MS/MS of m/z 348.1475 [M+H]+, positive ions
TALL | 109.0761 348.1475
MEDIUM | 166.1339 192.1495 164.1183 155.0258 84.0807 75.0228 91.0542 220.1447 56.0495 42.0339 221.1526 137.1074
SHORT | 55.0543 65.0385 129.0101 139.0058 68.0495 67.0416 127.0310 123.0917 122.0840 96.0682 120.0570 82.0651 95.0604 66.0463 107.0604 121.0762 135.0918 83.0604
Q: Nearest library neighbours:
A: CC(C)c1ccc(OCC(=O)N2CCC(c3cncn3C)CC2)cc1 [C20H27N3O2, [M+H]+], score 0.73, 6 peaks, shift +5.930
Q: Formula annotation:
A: C18H22ClN3O2
Q: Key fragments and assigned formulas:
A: 192.1495 C11H18N3+; 166.1339 C9H16N3+; 164.1183 C9H14N3+; 155.0258 C8H8ClO+; 109.0761 C6H9N2+
Q: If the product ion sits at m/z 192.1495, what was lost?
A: C7H5ClO2
Q: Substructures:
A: amide, benzene ring, piperidine, pyrazole, aryl chloride
Q: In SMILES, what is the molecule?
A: CC(Oc1ccccc1Cl)C(=O)N1CCC(c2ccnn2C)CC1
Q: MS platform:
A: Orbitrap ID-X, MSn scans merged into one pseudo-MS2
Q: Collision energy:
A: merged NCE 20/30/40/60
